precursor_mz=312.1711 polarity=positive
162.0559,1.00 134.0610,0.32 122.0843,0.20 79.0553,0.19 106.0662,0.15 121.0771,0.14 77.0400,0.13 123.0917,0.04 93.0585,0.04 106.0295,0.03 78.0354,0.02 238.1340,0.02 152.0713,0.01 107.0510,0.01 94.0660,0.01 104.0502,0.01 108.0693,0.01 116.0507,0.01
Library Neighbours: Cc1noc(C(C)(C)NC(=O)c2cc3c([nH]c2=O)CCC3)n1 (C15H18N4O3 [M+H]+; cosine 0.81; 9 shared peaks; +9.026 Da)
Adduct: [M+H]+
Candidate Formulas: C18H21N3O2 (+1.4 ppm), C16H26NO3P (-3.9 ppm), C13H21F4N3O (+5.6 ppm), C12H23F2N3O4 (-5.9 ppm), C16H20F3N3 (+9.3 ppm); 25 CHNOPSFCl formulas within 10 ppm
Formula: C18H21N3O2
Precursor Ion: C18H22N3O2+
Fragments: 162.0559 C9H8NO2+, 134.0610 C8H8NO+, 122.0843 C7H10N2+, 106.0662 C7H8N+, 79.0553 C6H7+
Smiles: C1CCc2cc(C(=O)Nc3cccc(N(C)CC)c3)c(=O)[nH]c21
Instrument: Bruker timsTOF Pro 2
Collision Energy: 60 eV
Ccs: 183.3
